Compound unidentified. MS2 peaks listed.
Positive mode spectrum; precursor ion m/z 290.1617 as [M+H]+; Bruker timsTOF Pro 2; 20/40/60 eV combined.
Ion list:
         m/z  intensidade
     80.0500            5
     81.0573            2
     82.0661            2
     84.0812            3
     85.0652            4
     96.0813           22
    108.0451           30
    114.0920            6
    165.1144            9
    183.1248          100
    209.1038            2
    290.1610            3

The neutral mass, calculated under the [M+H]+ assumption, is 290.1617 - 1.0073 = 289.1544 Da.
Exam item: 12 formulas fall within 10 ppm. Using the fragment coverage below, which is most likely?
C14H19N5O2 +1.9 ppm, 100%
C11H20FN5O3 -2.1 ppm, 99%
C12H24N3O3P -3.8 ppm, 100%
C11H23N5O2S -9.8 ppm, 99%
Fragment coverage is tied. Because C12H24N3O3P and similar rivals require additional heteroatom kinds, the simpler C14H19N5O2 is chosen (+1.9 ppm; RDBE 8).
The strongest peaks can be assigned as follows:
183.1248 C8H15N4O+, loss of C6H5NO
165.1144 C8H13N4+, loss of C6H7NO2
114.0920 C6H12NO+, loss of C8H8N4O
108.0451 C6H6NO+, loss of C8H14N4O
96.0813 C6H10N+, loss of C8H10N4O2
85.0652 C5H9O+, loss of C9H11N5O
80.0500 C5H6N+, loss of C9H14N4O2
Parts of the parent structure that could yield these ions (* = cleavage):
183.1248 *N1CCCC(O)(Cn2ccnn2)C1
165.1144 *N1CCCC(*)(Cn2ccnn2)C1
114.0920 *CC1(O)CCCN(*)C1
108.0451 *C(=O)c1[nH]ccc1C
Taken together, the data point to C1CN(C(=O)c2[nH]ccc2C)CC(O)(Cn2ccnn2)C1 (C14H19N5O2).
